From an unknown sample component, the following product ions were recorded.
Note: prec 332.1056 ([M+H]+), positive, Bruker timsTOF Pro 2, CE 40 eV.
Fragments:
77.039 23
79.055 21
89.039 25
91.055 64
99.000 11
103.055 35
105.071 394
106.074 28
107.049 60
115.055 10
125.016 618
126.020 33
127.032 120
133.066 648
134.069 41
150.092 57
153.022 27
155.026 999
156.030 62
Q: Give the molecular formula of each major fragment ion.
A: 155.026 C8H8ClO+; 150.092 C9H12NO+; 133.066 C9H9O+; 127.032 C7H8Cl+; 125.016 C7H6Cl+; 107.049 C7H7O+; 105.071 C8H9+; 91.055 C7H7+
Q: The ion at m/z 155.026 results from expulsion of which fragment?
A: C10H11NO2
Q: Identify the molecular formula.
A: C18H18ClNO3
Q: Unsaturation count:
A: 10
Q: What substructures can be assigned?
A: amide, methoxy, benzene ring, aryl chloride
Q: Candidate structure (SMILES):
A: COc1ccc(Cl)cc1CC(=O)NC1COc2ccccc2C1
